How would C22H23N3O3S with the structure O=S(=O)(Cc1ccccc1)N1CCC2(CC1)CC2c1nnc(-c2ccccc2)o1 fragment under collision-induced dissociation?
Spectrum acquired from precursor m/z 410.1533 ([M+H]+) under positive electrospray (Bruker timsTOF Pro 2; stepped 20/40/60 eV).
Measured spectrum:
big peaks, >30%:
346.193 91.055 [C7H7+]
mid-size peaks, 5-30%:
410.154 [C22H24N3O3S+] 284.086 [C15H14N3OS+] 227.119 [C14H15N2O+]
